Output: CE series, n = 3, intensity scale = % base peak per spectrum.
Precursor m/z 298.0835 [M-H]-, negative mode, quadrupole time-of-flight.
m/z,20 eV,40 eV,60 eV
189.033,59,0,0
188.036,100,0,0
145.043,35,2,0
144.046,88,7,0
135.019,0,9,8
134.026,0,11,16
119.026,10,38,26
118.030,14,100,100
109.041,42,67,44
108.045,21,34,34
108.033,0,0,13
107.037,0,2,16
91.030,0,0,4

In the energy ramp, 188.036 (C10H6NO3-) starts as the base peak and 118.030 (C7H4NO-) ends as it.
Fragments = 188.036 C10H6NO3-; 145.043 C8H5N2O-; 144.046 C9H6NO-; 134.026 C7H4NO2-; 119.026 C6H3N2O-; 118.030 C7H4NO-; 109.041 C5H5N2O-; 108.045 C6H6NO-
Formula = C15H13N3O4
Smiles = O=C(CC1Oc2ccccc2NC1=O)Nc1cccnc1O
